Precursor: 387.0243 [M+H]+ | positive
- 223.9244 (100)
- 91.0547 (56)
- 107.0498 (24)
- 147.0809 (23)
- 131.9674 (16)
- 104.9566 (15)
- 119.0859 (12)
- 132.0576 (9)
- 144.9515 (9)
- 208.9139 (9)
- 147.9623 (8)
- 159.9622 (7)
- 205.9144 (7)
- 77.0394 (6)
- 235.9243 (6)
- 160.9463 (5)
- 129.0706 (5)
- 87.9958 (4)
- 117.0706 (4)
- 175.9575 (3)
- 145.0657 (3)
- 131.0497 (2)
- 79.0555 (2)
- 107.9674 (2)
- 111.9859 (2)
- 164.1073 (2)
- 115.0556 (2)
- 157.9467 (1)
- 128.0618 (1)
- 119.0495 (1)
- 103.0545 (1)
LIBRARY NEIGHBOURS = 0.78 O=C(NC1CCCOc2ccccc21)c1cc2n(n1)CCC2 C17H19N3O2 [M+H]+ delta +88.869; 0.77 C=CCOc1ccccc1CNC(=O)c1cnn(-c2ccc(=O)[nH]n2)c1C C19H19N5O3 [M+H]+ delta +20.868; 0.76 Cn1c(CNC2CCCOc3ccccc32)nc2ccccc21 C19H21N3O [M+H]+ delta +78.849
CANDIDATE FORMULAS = C15H13Cl2FN4OS (-0.2 ppm), C15H15ClN2O4S2 (+2.2 ppm), C17H11F4O2PS (+4.3 ppm); 231 CHNOPSFCl formulas within 10 ppm
FORMULA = C15H15ClN2O4S2
FRAGMENTS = 223.9244 C5H3ClNO3S2+; 147.0809 C10H11O+; 131.9674 C4H3ClNS+; 107.0498 C7H7O+; 91.0547 C7H7+
DIAGNOSTIC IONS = 77.0394 = phenyl
SMILES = NS(=O)(=O)c1sc(Cl)cc1C(=O)N1CC(COc2ccccc2)C1
INSTRUMENT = Bruker timsTOF Pro 2
COLLISION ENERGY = 40 eV
CCS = 182.7
